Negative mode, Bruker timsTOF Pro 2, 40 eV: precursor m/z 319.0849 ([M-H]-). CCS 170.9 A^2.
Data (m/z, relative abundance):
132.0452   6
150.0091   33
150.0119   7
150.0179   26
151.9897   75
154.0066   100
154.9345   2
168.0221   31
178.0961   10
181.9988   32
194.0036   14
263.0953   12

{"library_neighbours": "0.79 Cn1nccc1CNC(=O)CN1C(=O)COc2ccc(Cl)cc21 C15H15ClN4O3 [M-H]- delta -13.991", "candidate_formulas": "C16H17ClN2O3 (-1.9 ppm), C9H17ClN8OS (-4.0 ppm), C11H19F3O5S (+5.1 ppm); 73 CHNOPSFCl formulas within 10 ppm", "formula": "C16H17ClN2O3", "smiles": "O=C(CN1C(=O)COc2ccc(Cl)cc21)NC1CC2CC2C1"}
